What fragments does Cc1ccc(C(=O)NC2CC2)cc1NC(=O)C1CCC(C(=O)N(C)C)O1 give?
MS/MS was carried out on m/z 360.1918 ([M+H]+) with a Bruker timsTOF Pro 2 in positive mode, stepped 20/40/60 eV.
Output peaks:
peakList <- data.frame(mz = c(69.0341, 72.0450, 97.0289, 98.0605, 114.0918, 117.0579, 142.0868, 170.0816, 188.0713, 202.0869, 204.1023, 230.0816, 232.0973, 258.0770, 275.1398, 303.1346, 360.1927),
  intensity = c(4, 18, 3, 2, 57, 4, 100, 11, 2, 7, 4, 19, 2, 3, 2, 73, 7),
  ion = c("C4H5O+", "C3H6NO+", "C5H5O2+", "C5H8NO+", "C6H12NO+", "C8H7N+", "C7H12NO2+", "C8H12NO3+", "C11H10NO2+", "C12H12NO2+", "C12H14NO2+", "C13H12NO3+", "C13H14NO3+", "C14H12NO4+", "C15H19N2O3+", "C16H19N2O4+", "C19H26N3O4+"))
